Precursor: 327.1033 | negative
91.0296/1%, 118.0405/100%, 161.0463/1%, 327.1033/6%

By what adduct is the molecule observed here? [M-H]-. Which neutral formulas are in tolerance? C15H16N6OS (-0.2 ppm), C15H22ClN2O2P (-0.5 ppm), C17H19F3OS (-0.9 ppm); 32 CHNOPSFCl formulas within 5 ppm. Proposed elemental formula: C15H16N6OS. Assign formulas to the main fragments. 118.0405 C6H4N3-. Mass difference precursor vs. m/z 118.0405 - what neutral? C9H11N3OS. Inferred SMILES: O=C(NC1CCN(c2nccs2)CC1)c1ccc2[nH]cnc2n1. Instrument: Orbitrap ID-X. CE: 45% (normalized).
